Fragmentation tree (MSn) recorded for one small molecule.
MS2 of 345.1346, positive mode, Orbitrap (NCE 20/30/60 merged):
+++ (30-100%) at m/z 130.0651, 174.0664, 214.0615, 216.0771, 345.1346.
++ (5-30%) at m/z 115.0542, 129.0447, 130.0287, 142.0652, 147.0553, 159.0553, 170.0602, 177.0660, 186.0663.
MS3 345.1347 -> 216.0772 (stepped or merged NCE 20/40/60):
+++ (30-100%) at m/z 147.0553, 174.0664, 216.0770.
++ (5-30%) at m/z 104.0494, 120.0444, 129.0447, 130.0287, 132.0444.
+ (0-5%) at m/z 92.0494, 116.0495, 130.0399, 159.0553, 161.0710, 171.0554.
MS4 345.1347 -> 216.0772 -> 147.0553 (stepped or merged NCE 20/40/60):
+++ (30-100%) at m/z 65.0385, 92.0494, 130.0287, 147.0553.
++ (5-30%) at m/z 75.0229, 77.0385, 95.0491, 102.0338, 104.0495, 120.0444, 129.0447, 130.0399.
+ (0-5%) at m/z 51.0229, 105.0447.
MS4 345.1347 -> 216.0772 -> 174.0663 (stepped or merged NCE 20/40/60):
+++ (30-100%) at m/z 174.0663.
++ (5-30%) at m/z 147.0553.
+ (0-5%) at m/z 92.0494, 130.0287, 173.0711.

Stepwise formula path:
C20H17N4O2+ -(C9H7N)-> C11H10N3O2+ -(C3H3NO)-> C8H7N2O+
C20H17N4O2+ -(C9H7N)-> C11H10N3O2+ -(C2H2O)-> C9H8N3O+
Which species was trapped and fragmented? [M+H]+. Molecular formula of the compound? C20H16N4O2. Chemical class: Organoheterocyclic compounds > Diazanaphthalenes > Benzodiazines. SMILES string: O=C1NCc2nc3ccccc3c(=O)n2C1Cc1c[nH]c2ccccc12. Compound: Glyantrypine.
